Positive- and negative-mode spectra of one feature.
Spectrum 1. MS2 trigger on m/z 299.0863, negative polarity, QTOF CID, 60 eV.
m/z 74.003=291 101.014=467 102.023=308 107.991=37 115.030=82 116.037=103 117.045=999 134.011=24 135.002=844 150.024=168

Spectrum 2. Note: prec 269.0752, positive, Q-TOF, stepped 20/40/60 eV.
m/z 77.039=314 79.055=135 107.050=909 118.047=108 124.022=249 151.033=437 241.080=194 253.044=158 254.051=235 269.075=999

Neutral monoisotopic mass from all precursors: 300.0936 from 299.0863 as [M-H]-; 300.0941 from 269.0752 as [M+H-CH3OH]+.
Suggest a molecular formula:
C16H16N2O2S
Main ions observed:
from the [M-H]- precursor, 150.024 C7H6N2S-; 135.002 C6H3N2S-; 107.991 C5H2NS-
Assigned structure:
CCc1cc(C#N)c(NC(=O)C(OC)c2ccccc2)s1
Structure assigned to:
N-(3-cyano-5-ethylthiophen-2-yl)-2-methoxy-2-phenylacetamide
